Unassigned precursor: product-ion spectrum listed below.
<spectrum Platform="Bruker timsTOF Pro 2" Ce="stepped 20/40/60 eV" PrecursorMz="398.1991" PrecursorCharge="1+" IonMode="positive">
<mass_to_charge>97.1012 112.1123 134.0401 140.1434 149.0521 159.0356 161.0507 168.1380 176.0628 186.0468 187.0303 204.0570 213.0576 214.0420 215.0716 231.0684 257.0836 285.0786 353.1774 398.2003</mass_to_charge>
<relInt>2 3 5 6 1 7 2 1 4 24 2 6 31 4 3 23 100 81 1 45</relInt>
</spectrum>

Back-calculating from [M+H]+, 398.1991 - 1.0073 yields a neutral mass of 397.1918 Da.
Q: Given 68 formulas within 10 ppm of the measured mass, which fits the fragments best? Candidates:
C22H28N3O2P -0.2 ppm, 97%
C12H27N7O8 -0.7 ppm, 95%
C15H32ClN5O3S +1.0 ppm, 96%
C21H24FN5O2 +1.1 ppm, 99%
Fragment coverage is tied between C21H24FN5O2 and C22H28N3O2P; the assignment is C21H24FN5O2 (+1.1 ppm, RDBE 12).
Which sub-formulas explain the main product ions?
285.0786 C14H10FN4O2+, loss of C7H15N
257.0836 C13H10FN4O+, loss of C8H15NO
231.0684 C11H8FN4O+, loss of C10H17NO
213.0576 C11H6FN4+, loss of C10H19NO2
140.1434 C9H18N+, loss of C12H7FN4O2
Portions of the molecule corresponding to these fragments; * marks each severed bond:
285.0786 *C(=O)C(C)n1cnc2c(cnn2-c2ccc(F)cc2)c1=O
257.0836 *C(C)n1cnc2c(cnn2-c2ccc(F)cc2)c1=O
231.0684 *n1cnc2c(cnn2-c2ccc(F)cc2)c1=O
Note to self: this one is CC(C(=O)NC1CCCCCC1)n1cnc2c(cnn2-c2ccc(F)cc2)c1=O, C21H24FN5O2.
